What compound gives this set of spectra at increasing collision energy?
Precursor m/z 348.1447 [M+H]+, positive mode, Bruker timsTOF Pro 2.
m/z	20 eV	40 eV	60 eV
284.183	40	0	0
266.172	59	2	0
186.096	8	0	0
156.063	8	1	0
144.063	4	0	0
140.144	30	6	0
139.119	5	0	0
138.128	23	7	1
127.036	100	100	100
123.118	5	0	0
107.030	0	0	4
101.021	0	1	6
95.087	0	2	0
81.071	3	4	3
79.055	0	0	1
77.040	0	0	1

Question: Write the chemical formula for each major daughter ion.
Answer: 140.144 C9H18N+, 138.128 C9H16N+, 127.036 C7H5F2+
Question: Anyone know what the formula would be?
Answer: C16H23F2NO3S
Question: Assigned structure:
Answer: O=S(=O)(Cc1c(F)cccc1F)NCC1(CCO)CCCCC1
